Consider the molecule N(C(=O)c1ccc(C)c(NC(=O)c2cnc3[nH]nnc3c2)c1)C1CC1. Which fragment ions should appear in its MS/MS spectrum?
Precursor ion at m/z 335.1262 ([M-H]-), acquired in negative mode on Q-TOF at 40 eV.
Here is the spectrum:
n|mass/charge|Intensity
1|91.0301|1.00
2|215.0825|0.76
3|335.1265|0.67
4|132.0458|0.40
5|119.0368|0.32
6|251.0815|0.23
7|118.0291|0.14
8|188.0718|0.06
9|189.1041|0.05
10|197.0707|0.05
11|134.0358|0.05
12|196.0640|0.04
